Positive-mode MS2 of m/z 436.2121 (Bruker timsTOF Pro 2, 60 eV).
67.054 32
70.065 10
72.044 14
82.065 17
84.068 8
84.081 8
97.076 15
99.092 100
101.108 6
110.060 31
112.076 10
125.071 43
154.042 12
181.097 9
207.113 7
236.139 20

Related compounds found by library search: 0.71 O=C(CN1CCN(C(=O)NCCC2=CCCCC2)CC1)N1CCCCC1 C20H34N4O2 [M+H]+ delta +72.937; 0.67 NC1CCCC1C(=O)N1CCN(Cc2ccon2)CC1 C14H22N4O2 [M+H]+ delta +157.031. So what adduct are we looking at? [M+H]+. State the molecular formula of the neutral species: C21H30ClN5O3. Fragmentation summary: 236.139 C12H18N3O2+; 125.071 C6H9N2O+; 110.060 C6H8NO+; 99.092 C5H11N2+; 67.054 C5H7+. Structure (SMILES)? CN(C)C(=O)N1CCC(C(=O)N2CCN(CC(=O)Nc3ccc(Cl)cc3)CC2)CC1.
